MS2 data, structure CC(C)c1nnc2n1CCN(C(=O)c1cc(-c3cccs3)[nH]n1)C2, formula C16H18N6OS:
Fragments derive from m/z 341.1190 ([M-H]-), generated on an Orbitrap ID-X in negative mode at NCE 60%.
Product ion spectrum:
large at m/z 149.0170 [C7H5N2S-]	107.9907	65.0139 [C3HN2-]	218.0383 [C10H8N3OS-].
medium at m/z 41.9980 [CNO-].
small at m/z 165.1136 [C8H13N4-]	40.0187 [C2H2N-].
